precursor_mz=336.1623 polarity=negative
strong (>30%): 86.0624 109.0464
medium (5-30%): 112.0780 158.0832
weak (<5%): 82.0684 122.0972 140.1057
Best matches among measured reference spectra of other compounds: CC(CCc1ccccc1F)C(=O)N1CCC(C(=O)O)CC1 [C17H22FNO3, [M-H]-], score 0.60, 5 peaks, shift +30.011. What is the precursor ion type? [M-H]-. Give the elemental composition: C18H24FNO4. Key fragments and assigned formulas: 158.0832 C7H12NO3-; 112.0780 C6H10NO-; 109.0464 C7H6F-; 86.0624 C4H8NO-. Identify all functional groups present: carboxylic acid; amide; benzene ring; aryl fluoride. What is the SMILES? CC(CCc1ccccc1F)C(=O)N(CC(=O)O)C1CCOCC1. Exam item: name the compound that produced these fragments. 2-[4-(2-fluorophenyl)-2-methyl-N-(oxan-4-yl)butanamido]acetic acid. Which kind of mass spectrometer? Bruker timsTOF Pro 2. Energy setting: 60 eV. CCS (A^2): 181.8.
